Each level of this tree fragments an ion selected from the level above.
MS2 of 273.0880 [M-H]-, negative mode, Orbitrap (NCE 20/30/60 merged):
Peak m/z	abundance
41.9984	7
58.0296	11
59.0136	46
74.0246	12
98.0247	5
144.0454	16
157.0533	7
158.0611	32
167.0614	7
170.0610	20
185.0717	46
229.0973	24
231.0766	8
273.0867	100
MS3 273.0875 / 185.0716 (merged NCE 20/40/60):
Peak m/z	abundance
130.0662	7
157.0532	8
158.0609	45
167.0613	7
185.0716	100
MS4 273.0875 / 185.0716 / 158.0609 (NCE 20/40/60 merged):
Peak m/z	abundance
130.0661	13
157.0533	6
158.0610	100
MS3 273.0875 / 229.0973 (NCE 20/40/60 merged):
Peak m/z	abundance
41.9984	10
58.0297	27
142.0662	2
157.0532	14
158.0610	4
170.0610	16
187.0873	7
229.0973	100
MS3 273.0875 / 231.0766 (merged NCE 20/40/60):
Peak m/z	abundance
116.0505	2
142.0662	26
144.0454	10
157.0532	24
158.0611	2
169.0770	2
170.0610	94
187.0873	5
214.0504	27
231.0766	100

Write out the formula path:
C14H13N2O4-, minus C3H4O3 gives C11H9N2O-, minus CHN gives C10H8NO-
C14H13N2O4-, minus CO2 gives C13H13N2O2-
C14H13N2O4-, minus C2H2O gives C12H11N2O3-
{"formula": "C14H14N2O4", "smiles": "c1(CC(NC(C)=O)C(=O)O)c[nH]c2ccccc(=O)c12"}
